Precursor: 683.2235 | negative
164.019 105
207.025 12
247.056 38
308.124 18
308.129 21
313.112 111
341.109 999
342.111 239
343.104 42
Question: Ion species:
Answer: [2M-H]-
Question: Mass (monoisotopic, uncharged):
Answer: 342.1150
Question: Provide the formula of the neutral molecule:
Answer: C17H18N4O2S
Question: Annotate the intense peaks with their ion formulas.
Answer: 164.019 C8H6NOS-
Question: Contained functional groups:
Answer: amide; lactam; thioether; benzene ring; imidazole
Question: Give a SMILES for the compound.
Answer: Cc1cn2c(n1)CCC(NC(=O)c1ccc3c(c1)NC(=O)CS3)C2
Question: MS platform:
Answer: Bruker timsTOF Pro 2
Question: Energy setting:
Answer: 60 eV
Question: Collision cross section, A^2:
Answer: 273.1
